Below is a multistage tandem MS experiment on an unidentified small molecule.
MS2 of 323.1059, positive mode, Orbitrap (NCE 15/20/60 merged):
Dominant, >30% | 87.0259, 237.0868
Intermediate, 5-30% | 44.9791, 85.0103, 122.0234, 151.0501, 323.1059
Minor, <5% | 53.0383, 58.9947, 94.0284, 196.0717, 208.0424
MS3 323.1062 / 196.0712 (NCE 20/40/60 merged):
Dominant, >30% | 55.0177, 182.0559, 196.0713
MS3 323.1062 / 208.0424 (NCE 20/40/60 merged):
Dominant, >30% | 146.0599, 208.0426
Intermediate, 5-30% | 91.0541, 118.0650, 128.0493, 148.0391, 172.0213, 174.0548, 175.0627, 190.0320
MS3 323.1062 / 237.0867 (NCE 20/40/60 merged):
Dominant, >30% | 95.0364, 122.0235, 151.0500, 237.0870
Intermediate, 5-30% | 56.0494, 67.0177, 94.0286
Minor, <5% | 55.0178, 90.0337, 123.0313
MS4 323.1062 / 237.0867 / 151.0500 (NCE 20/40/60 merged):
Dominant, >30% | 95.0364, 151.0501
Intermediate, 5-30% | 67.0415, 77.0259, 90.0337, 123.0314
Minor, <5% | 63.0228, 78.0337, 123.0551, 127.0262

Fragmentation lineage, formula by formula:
C15H19N2O4S+, minus C5H9NO2 gives C10H10NO2S+
C15H19N2O4S+, minus C4H6S gives C11H13N2O4+, minus C4H6O2 gives C7H7N2O2+
adduct: [M+H]+
formula: C15H18N2O4S
smiles: COC(=O)C1CN(C(=O)c2ccnc(OC3CCSC3)c2)C1
